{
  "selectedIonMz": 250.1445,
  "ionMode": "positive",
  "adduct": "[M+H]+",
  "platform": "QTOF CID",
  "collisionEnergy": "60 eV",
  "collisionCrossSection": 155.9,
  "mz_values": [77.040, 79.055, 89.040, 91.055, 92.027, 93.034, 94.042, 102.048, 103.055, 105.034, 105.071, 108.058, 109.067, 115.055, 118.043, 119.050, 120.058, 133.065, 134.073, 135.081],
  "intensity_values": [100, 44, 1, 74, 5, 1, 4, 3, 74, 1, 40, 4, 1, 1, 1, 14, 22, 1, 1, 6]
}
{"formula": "C14H19NO3", "smiles": "COc1ccc(CCN2CCCC2C(=O)O)cc1"}
